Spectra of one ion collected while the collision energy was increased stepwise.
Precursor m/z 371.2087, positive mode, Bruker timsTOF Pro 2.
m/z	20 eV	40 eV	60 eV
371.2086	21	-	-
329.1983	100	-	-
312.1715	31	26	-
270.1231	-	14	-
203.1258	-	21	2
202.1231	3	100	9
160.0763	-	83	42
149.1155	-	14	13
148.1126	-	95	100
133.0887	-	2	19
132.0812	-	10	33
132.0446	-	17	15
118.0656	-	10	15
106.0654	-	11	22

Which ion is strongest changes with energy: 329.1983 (C18H25N4O2+) at the low end, 148.1126 (C10H14N+) at the high end.
Q: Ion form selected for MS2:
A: [M+H]+
Q: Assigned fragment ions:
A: 329.1983 C18H25N4O2+; 312.1715 C18H22N3O2+; 270.1231 C15H16N3O2+; 202.1231 C13H16NO+; 160.0763 C10H10NO+; 148.1126 C10H14N+; 133.0887 C9H11N+; 132.0812 C9H10N+
Q: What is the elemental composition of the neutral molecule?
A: C20H26N4O3
Q: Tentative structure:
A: CC(=O)NC(C)(C)c1noc(C2CC(=O)N(c3cccc(C(C)C)c3)C2)n1
